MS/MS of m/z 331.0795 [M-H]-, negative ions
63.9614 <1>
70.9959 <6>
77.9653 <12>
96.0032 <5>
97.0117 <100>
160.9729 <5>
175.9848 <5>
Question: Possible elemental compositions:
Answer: C13H20N2O4S2 (+1.0 ppm), C19H10F2N4 (-1.7 ppm), C10H19ClF2N4O2S (-5.3 ppm), C18H15ClF2N2 (-7.2 ppm), C9H13F5N6S (+7.6 ppm); 88 CHNOPSFCl formulas within 10 ppm
Question: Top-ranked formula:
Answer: C13H20N2O4S2
Question: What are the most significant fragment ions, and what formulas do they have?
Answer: 175.9848 C5H6NO2S2-, 97.0117 C5H5S-, 77.9653 NO2S-
Question: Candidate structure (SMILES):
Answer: c1(S(=O)(=O)N2CCC(N(C)CC(=O)O)CC2)sccc1C
Question: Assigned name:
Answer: 2-[methyl({1-[(3-methylthiophen-2-yl)sulfonyl]piperidin-4-yl})amino]acetic acid
Question: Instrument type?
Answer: Bruker timsTOF Pro 2
Question: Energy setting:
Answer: 60 eV
Question: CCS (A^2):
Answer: 172.4
